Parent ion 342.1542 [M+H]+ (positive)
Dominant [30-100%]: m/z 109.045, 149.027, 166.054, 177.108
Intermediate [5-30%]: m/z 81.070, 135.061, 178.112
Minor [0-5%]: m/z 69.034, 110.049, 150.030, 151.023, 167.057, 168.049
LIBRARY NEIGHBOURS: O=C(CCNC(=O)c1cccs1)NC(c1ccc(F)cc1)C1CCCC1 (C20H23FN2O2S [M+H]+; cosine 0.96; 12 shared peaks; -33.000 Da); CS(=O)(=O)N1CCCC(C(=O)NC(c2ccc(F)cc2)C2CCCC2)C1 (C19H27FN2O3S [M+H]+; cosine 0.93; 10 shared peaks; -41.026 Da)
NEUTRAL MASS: 341.1461
FORMULA: C17H24FNO3S
FRAGMENTS: 177.108 C12H14F+, 166.054 C5H12NO3S+, 149.027 C5H9O3S+, 135.061 C9H8F+, 109.045 C7H6F+, 81.070 C6H9+
DIAGNOSTIC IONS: 109.045 = fluorobenzyl
GROUPS: amide; sulfone; benzene ring; aryl fluoride
SMILES: CC(CS(C)(=O)=O)C(=O)NC(c1ccccc1F)C1CCCC1
NAME: N-[cyclopentyl(2-fluorophenyl)methyl]-3-methanesulfonyl-2-methylpropanamide
INSTRUMENT: Bruker timsTOF Pro 2
COLLISION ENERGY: 20 eV
CCS: 179.7
